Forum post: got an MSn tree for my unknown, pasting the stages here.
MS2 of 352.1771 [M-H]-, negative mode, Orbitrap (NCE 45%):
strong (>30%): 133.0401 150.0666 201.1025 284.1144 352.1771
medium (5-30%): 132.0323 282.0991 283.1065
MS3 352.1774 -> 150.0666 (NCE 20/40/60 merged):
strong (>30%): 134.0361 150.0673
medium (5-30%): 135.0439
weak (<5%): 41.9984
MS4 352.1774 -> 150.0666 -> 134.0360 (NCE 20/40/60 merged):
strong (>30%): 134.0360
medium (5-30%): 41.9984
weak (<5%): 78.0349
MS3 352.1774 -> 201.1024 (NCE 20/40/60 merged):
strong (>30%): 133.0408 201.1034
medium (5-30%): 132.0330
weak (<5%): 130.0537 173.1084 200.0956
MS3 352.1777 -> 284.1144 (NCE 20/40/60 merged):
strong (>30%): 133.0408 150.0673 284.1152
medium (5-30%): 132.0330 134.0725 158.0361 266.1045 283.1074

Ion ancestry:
C19H22N5O2- -(C12H14N2O)-> C7H8N3O- -(CH4)-> C6H4N3O-
C19H22N5O2- -(C7H9N3O)-> C12H13N2O-
C19H22N5O2- -(C5H8)-> C14H14N5O2-
Q: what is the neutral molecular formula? C19H23N5O2. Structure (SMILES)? c1cc2c(cc1C(=O)Nc1cc(C(C)C)[nH]n1)[nH]c(=O)n2C1CCCC1.
